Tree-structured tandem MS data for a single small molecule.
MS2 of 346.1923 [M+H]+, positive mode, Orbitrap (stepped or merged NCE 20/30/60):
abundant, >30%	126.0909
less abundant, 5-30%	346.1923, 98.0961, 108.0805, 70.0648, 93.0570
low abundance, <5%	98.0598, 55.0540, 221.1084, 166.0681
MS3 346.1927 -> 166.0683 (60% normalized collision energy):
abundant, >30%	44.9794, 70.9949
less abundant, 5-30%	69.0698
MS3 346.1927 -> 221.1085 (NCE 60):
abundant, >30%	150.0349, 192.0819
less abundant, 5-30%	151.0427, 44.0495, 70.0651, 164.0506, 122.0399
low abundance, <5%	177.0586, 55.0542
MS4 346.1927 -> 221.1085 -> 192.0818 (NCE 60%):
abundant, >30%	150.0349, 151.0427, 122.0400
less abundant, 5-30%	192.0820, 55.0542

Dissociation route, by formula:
C19H25FN3O2+ -(C7H11NO)-> C12H14FN2O+ -(CH3N)-> C11H11FNO+
FORMULA	C19H24FN3O2
SMILES	CN1CCC(C(=O)N2CCCC(c3nc4ccc(F)cc4o3)C2)CC1
